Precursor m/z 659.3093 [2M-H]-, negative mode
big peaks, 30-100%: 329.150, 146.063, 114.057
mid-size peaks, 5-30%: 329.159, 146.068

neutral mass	330.1580
formula	C18H22N2O4
fragments	329.150 C18H21N2O4-; 146.063 C9H8NO-; 114.057 C5H8NO2-
smiles	O=C(O)C1CCN(C(=O)CCCN2C(=O)CCc3ccccc32)C1
instrument	Bruker timsTOF Pro 2
collision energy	60 eV
ccs	247.7
